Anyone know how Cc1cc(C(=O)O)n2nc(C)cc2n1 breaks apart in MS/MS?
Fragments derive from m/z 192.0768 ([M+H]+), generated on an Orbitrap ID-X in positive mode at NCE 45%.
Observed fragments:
146.0711 (100) [C8H8N3+], 105.0444 (92), 81.0444 (27), 192.0769 (13) [C9H10N3O2+], 64.0179 (12), 54.0336 (2), 106.0397 (2)
